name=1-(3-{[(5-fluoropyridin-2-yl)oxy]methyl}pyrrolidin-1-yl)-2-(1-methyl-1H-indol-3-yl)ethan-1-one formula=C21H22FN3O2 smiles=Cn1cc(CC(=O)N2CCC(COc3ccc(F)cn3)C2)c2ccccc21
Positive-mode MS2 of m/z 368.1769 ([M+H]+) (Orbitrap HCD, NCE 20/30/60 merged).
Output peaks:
55.054 3 C4H7+
56.049 5 C3H6N+
84.081 19 C5H10N+
144.081 100 C10H10N+
172.076 13 C11H10NO+
197.109 36 C10H14FN2O+
255.149 3 C16H19N2O+
368.176 45 C21H23FN3O2+
